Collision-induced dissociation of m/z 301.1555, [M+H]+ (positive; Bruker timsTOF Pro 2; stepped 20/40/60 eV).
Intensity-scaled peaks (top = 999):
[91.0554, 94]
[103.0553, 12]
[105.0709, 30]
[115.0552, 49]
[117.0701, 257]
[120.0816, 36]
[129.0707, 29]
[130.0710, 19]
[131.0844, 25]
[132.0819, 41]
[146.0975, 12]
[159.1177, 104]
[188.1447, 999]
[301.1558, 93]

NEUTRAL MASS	300.1474
PRECURSOR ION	C17H21N2O3+
FORMULA	C17H20N2O3
RDBE	9
GROUPS	carboxylic acid; tertiary amine; benzene ring; pyrrolidine
SMILES	CC1(C)CC(c2ccccc2)CN1Cc1nc(C(=O)O)co1
